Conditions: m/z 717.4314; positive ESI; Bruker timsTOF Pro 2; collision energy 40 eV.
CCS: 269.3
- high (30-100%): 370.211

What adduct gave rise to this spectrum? [2M+Na]+
How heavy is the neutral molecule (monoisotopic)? 347.2209
Candidate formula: C19H29N3O3
PRECURSOR_FORMULA: C38H58N6NaO6+
Count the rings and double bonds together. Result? 7
